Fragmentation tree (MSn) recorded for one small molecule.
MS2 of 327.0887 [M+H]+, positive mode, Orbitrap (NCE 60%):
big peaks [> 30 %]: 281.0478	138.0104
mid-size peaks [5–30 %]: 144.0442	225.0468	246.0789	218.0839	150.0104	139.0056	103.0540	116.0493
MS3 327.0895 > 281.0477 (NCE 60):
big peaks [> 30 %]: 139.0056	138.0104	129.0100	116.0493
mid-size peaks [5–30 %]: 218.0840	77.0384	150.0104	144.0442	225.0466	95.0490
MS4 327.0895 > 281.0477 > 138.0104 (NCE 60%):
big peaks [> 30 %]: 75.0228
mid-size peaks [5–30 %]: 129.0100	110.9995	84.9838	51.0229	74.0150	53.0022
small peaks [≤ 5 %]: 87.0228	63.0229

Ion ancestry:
C18H16ClN2O2+ -(C2H6O)-> C16H10ClN2O+
1. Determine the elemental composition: C18H15ClN2O2
2. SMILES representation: CCOC(=O)c1cn(-c2ccc(Cl)cc2)nc1-c1ccccc1
